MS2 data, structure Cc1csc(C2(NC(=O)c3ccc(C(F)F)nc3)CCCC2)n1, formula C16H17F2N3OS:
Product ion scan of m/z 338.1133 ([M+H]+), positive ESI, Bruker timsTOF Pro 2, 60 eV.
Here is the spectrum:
strong (>30%): 166.069 112.022 100.022
medium (5-30%): 164.054 151.046 150.038 138.038 137.030
CCS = 179.3
